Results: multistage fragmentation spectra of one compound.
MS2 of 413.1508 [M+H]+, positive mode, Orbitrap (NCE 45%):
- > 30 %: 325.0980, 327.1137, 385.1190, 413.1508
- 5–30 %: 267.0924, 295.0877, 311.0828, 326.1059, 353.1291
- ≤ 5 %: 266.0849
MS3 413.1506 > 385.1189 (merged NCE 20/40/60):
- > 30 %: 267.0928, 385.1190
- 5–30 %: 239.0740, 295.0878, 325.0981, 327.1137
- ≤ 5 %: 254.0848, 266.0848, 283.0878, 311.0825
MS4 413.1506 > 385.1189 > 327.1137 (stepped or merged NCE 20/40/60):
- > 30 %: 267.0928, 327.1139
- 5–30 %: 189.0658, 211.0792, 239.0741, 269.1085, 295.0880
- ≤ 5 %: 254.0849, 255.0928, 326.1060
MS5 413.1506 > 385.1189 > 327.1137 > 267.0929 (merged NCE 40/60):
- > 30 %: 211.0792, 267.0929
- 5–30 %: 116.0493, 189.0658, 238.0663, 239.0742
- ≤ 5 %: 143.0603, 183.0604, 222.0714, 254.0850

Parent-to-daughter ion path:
C22H22FN2O5+ -(C2H4)-> C20H18FN2O5+ -(C2H2O2)-> C18H16FN2O3+ -(C2H4O2)-> C16H12FN2O+
{"formula": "C22H21FN2O5", "name": "ETHYL 2-{[2-(4-FLUOROPHENYL)-6-(2-METHOXYACETAMIDO)QUINOLIN-4-YL]OXY}ACETATE", "smiles": "O=C(COC)Nc1ccc2nc(-c3ccc(F)cc3)cc(OCC(=O)OCC)c2c1"}
